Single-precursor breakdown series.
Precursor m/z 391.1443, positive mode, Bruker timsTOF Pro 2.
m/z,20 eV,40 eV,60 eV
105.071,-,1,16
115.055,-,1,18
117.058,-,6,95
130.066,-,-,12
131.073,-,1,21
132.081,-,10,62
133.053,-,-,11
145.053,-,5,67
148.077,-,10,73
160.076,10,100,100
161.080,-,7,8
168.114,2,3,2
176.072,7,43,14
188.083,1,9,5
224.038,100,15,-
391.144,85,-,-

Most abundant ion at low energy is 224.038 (C10H10NO3S+); at high energy it is 160.076 (C10H10NO+).
1. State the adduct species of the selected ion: [M+H]+
2. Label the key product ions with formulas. 224.038 C10H10NO3S+; 160.076 C10H10NO+; 148.077 C9H10NO+; 132.081 C9H10N+; 131.073 C9H9N+; 130.066 C9H8N+; 117.058 C8H7N+; 115.055 C9H7+
3. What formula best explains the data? C18H22N4O4S
4. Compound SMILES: CC1(C)C(=O)Nc2ccc(S(=O)(=O)Nc3nnc(CC4CCCC4)o3)cc21
